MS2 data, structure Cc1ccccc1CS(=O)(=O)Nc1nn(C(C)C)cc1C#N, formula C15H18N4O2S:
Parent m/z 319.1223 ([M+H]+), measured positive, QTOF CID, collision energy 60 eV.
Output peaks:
121.0518 (25)  105.0706 (100)(C8H9+)  103.0549 (25)(C8H7+)  94.0405 (10)(C4H4N3+)  79.0545 (33)(C6H7+)  77.0389 (40)(C6H5+)
CCS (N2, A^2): 168.1
